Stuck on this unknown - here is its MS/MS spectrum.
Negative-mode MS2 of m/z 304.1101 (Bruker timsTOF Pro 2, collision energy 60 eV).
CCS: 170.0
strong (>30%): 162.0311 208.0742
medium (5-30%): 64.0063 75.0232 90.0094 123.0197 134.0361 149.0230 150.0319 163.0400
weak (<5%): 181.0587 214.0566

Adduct [M-H]- -> M = 304.1101 + 1.0073 = 305.1174 Da
Taking C15H16FN3O3 from the 38 candidates at 10 ppm (-0.6 ppm error, RDBE 9).
Diagnostic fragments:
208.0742 C9H10N3O3-, loss of C6H5F
162.0311 C7H4N3O2-, loss of C8H11FO
134.0361 C6H4N3O-, loss of C9H11FO2
90.0094 C4N3-, loss of C11H15FO3
75.0232 C6H3-, loss of C9H12FN3O3
Fragment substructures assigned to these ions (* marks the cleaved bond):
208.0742 *C1NC(=O)NC2=C1C(=O)N(CCCO)C2
162.0311 *CN1CC2=C(C1=O)C(*)NC(=O)N2
75.0232 *c1cccc(*)c1
All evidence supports C15H16FN3O3 with the connectivity O=C1NC2=C(C(=O)N(CCCO)C2)C(c2cccc(F)c2)N1.
